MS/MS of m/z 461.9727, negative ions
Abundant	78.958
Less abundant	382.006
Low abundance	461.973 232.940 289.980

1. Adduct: [M-H]-
2. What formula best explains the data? C15H9ClF6NO5P
3. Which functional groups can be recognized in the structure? amide; phosphate; benzene ring; trifluoromethyl; aryl chloride
4. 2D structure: O=C(Nc1cc(C(F)(F)F)cc(C(F)(F)F)c1)c1cc(Cl)ccc1OP(=O)(O)O
5. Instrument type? Orbitrap ID-X
6. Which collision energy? NCE 30%
